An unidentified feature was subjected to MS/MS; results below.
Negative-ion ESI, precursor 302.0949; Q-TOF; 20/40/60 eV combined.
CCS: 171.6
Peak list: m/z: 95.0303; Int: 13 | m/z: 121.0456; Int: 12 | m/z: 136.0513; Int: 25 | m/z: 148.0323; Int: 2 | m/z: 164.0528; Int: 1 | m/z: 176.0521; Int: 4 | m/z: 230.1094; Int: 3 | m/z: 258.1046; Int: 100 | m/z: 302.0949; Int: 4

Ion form [M-H]-; neutral M computed as 302.0949 + 1.0073 = 303.1022.
Taking C15H14FN3O3 from the 47 candidates at 10 ppm (+0.8 ppm error, RDBE 10).
Given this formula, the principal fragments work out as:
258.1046 C14H13FN3O-, loss of carbon dioxide (CO2)
176.0521 C10H7FNO-, loss of C5H6N2O2
136.0513 C6H6N3O-, loss of C9H7FO2
121.0456 C8H6F-, loss of C7H7N3O3
95.0303 C6H4F-, loss of C9H9N3O3
Bond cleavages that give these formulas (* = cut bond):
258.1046 *c1cc(F)ccc1CC(*)C(=O)Nc1c(C)n[nH]c1C
136.0513 *C(=O)Nc1c(C)n[nH]c1C
95.0303 *c1ccc(F)cc1*
Record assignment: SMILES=Cc1n[nH]c(C)c1NC(=O)C1Cc2ccc(F)cc2C(=O)O1; formula=C15H14FN3O3
